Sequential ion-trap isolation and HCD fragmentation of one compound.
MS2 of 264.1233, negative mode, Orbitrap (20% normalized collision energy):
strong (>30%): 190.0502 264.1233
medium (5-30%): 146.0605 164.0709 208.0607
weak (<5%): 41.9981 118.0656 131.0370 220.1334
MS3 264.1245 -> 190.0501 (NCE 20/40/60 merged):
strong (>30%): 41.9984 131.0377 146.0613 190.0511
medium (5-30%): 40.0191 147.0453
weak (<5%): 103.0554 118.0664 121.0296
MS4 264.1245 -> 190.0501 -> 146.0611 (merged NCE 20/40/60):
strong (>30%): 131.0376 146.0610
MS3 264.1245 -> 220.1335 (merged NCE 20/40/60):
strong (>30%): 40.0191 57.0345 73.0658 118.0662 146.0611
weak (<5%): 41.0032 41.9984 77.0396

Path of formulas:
C14H18NO4- -(C4H10O)-> C10H8NO3- -(CO2)-> C9H8NO-
C14H18NO4- -(CO2)-> C13H18NO2-
1. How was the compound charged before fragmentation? [M-H]-
2. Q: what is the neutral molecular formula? C14H19NO4
3. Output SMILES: CC(NC(=O)OC(C)(C)C)c1cccc(C(=O)O)c1
4. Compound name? (S)-3-(1-TERT-BUTOXYCARBONYLAMINO-ETHYL)-BENZOIC ACID
